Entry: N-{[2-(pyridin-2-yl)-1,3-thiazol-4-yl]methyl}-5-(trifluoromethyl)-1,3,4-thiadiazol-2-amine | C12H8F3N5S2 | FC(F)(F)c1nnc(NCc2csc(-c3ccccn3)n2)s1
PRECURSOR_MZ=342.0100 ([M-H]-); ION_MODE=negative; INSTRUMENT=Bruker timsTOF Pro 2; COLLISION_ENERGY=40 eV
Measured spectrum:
#ProductMz,Abundance,assignment
71.9787,78,
88.9737,23,
109.0023,982,
111.0025,27,C4H3N2S-
127.9781,40,
138.9710,1000,
161.0176,225,C8H5N2S-
166.9771,655,
186.0129,306,
215.0401,446,
